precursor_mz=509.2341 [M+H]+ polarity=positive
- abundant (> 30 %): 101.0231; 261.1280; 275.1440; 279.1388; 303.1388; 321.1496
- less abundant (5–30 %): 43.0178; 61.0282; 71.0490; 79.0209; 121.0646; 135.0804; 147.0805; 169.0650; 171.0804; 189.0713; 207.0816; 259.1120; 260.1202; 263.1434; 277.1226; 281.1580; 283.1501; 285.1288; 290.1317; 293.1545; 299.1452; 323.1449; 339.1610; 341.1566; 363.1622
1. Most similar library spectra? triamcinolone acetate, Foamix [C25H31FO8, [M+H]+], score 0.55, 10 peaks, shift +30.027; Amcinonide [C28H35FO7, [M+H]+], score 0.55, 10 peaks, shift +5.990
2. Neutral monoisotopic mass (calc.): 508.2273
3. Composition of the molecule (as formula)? C27H34F2O7
4. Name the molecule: difluprednate
5. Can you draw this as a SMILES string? CCCC(=O)OC1(C(=O)COC(C)=O)CCC2C3CC(F)C4=CC(=O)C=CC4(C)C3(F)C(O)CC21C
6. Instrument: Orbitrap ID-X
7. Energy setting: NCE 20%
